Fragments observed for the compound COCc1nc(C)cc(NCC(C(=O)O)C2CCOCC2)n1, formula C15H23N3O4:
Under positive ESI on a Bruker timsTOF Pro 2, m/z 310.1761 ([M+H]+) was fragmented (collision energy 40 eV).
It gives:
93.045 18 C5H5N2+
95.050 11 C6H7O+
107.061 3 C6H7N2+
122.072 3 C6H8N3+
134.072 13 C7H8N3+
136.087 4 C7H10N3+
152.083 4 C7H10N3O+
154.098 6 C7H12N3O+
155.082 4
166.098 100 C8H12N3O+
180.078 3 C8H10N3O2+
292.166 2 C15H22N3O3+
310.176 5 C15H24N3O4+
